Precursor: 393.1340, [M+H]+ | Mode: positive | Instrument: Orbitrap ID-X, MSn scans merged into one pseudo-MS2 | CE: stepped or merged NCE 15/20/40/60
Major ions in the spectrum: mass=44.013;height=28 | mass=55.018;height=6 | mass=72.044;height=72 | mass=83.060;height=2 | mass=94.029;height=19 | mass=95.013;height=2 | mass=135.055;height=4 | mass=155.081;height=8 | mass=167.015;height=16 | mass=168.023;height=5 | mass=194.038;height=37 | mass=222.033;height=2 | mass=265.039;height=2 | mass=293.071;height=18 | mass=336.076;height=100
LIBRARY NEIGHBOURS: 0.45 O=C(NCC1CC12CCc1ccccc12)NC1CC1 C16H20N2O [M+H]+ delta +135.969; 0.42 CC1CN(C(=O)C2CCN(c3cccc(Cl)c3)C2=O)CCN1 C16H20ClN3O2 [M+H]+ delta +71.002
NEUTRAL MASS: 392.1267
CANDIDATE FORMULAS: C16H20N6O4S (+0.1 ppm), C19H17ClN8 (+0.6 ppm), C20H21FO7 (-1.0 ppm), C13H24ClF3N4O2S (+1.7 ppm); 78 CHNOPSFCl formulas within 5 ppm
FORMULA: C16H20N6O4S
FRAGMENTS: 336.076 C13H14N5O4S+; 194.038 C8H8N3OS+; 72.044 C3H6NO+
RDBE: 10
SMILES: CC(Sc1nnc(-c2ccco2)n1CCC(N)=O)C(=O)NC(=O)NC1CC1
